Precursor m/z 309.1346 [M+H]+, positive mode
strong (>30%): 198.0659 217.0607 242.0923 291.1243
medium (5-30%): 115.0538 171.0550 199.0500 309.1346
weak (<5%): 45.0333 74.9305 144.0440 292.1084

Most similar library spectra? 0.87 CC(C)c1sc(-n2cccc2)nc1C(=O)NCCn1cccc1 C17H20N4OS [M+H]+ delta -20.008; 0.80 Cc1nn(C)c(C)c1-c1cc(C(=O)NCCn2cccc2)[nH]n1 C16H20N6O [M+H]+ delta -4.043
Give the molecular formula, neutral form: C17H16N4O2
Annotate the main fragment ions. 291.1243 C17H15N4O+; 242.0923 C13H12N3O2+; 199.0500 C11H7N2O2+; 198.0659 C11H8N3O+; 171.0550 C10H7N2O+
Structure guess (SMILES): O=C(NCCn1cccc1)c1[nH]nc2c1COc1ccccc1-2
Which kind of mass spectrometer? Orbitrap ID-X
Energy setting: NCE 20/30/60 merged
